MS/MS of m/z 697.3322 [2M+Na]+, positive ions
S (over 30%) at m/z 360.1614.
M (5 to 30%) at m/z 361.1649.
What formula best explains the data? C18H27NO3S
MS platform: Bruker timsTOF Pro 2
Collision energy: 20/40/60 eV combined
CCS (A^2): 258.4
